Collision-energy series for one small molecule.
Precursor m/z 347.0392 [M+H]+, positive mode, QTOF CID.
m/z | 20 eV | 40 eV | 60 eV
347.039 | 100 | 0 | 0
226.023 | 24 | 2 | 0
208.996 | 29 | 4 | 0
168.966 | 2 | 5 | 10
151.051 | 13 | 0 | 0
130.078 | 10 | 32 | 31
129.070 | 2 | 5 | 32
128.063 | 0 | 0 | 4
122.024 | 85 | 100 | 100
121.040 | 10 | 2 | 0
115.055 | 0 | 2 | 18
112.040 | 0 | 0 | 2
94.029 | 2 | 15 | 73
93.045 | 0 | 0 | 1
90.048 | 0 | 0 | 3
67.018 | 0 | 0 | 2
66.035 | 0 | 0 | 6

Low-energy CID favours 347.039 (C16H16BrN2O2+), whereas high-energy CID favours 122.024 (C6H4NO2+).
Fragments: 226.023 C10H13BrN+; 208.996 C10H10Br+; 151.051 C7H7N2O2+; 130.078 C10H10+; 129.070 C10H9+; 122.024 C6H4NO2+; 115.055 C9H7+; 94.029 C5H4NO+
Formula: C16H15BrN2O2
Smiles: O=C(c1cccnc1O)N1CC(Cc2ccc(Br)cc2)C1
